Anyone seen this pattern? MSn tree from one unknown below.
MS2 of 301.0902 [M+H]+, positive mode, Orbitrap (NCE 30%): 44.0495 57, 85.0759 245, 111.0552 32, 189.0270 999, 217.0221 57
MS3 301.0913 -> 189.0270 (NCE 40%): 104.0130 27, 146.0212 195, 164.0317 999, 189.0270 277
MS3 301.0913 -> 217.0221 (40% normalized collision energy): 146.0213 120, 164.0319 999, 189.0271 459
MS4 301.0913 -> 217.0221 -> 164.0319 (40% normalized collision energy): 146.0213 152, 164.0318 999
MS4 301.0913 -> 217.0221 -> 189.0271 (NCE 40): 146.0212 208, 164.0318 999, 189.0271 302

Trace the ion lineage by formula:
C12H12F3N4O2+ -(C5H8N2O)-> C7H4F3N2O+
C12H12F3N4O2+ -(C4H8N2)-> C8H4F3N2O2+ -(CO)-> C7H4F3N2O+
- Molecular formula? C12H11F3N4O2
- Please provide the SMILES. CN(CCC#N)C(=O)C(=O)Nc1cc(C(F)(F)F)ccn1
